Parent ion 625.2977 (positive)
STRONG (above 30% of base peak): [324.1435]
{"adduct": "[2M+Na]+", "neutral_mass": "301.1539", "formula": "C15H19N5O2", "instrument": "Bruker timsTOF Pro 2", "collision_energy": "stepped 20/40/60 eV", "ccs": "241.1"}
